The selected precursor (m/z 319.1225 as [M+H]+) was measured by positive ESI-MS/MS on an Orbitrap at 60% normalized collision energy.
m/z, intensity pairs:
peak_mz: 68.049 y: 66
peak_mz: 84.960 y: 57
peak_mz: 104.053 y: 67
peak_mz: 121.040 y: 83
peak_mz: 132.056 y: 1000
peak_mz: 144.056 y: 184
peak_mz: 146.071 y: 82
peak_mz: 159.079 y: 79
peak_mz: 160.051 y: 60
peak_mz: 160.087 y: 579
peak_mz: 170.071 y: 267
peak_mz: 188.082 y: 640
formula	C15H18N4O2S
groups	amide, aniline nitrogen, nitrile, thioether, pyridine, morpholine
name	6-[2-(Thiomorpholine-4-carbonyl)morpholin-4-yl]pyridine-2-carbonitrile
smiles	N#Cc1cccc(N2CCOC(C(=O)N3CCSCC3)C2)n1
